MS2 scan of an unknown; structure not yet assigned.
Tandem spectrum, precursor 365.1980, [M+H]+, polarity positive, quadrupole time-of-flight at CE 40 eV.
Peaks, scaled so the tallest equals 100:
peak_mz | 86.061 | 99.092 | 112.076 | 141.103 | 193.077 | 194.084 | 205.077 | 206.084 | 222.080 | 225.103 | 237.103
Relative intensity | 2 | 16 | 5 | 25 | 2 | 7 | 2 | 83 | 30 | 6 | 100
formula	C21H24N4O2
smiles	COc1ccc(-n2c(CN3CCN(C(C)=O)CC3)nc3ccccc32)cc1
